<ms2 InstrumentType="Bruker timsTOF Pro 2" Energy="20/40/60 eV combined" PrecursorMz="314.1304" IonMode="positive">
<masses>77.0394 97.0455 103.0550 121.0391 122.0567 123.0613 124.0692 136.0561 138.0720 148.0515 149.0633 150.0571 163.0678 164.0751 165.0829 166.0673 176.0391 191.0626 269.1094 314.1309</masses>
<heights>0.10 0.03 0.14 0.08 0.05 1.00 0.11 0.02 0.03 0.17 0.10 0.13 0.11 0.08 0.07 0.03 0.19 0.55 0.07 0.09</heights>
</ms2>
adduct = [M+H]+
precursor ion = C17H17FN3O2+
formula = C17H16FN3O2
rdbe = 11
name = 3-{3-[(4-fluoro-2-methylphenyl)methyl]-1,2,4-oxadiazol-5-yl}-4,5,6,7-tetrahydro-1,2-benzoxazole
smiles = Cc1cc(F)ccc1Cc1noc(-c2noc3c2CCCC3)n1
